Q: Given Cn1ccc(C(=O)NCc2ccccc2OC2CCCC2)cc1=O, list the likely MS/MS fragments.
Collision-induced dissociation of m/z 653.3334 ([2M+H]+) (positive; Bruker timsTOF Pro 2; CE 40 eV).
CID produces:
<mz_values>327.172 259.109 175.113 153.067 107.050</mz_values>
<intensity_values>100 18 4 6 6</intensity_values>
<ion>"C19H23N2O3+" "C14H15N2O3+" "C12H15O+" "C7H9N2O2+" "C7H7O+"</ion>
Collision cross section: 250.1
